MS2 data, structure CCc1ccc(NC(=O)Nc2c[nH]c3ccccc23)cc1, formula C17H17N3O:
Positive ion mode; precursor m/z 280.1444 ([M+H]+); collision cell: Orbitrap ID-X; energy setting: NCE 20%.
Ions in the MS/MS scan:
HIGH (over 30%): 133.0759 [C8H9N2+] | MID (5 to 30%): 122.0963 [C8H12N+], 280.1454 [C17H18N3O+]
